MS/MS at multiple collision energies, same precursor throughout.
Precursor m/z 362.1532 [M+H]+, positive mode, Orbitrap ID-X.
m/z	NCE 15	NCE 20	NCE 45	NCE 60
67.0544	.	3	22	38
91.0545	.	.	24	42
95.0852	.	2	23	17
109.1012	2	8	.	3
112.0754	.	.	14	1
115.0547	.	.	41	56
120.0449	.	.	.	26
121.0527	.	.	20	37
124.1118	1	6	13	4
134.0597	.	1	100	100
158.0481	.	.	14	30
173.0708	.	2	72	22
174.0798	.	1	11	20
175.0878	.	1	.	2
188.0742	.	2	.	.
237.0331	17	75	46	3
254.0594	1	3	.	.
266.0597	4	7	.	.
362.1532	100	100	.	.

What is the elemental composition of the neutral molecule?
C18H23N3O3S
Proposed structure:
COc1ccccc1-n1cc(S(=O)(=O)N2CC3(CCCCC3)C2)cn1
